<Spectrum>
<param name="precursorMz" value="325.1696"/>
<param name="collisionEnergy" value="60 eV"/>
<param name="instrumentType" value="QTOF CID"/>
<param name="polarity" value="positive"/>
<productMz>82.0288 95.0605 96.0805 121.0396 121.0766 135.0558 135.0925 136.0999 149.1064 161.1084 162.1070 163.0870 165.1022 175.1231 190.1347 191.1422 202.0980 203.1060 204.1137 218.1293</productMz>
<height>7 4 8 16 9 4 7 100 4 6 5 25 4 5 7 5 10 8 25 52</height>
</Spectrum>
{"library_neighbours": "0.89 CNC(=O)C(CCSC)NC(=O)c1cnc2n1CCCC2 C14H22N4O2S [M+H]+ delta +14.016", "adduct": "[M+H]+", "formula": "C15H24N4O2S", "groups": "amide; thioether; imidazole", "smiles": "O=C(NC)C(CCSC)NC(=O)c1cnc2n1CCCC2C"}
